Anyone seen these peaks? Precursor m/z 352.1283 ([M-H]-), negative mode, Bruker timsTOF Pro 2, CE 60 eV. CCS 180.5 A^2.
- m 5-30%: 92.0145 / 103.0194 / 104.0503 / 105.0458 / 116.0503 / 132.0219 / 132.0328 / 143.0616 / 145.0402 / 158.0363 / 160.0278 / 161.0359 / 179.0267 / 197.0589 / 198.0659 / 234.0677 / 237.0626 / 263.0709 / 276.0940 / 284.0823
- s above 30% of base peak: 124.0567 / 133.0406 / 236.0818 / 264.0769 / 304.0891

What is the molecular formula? C17H18F3N3O2
What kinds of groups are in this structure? amide; piperidine; furan; pyrazole; trifluoromethyl
Which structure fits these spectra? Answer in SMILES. O=C(c1cc(-c2ccco2)[nH]n1)N1CCC(C(F)(F)F)C2(CCC2)C1
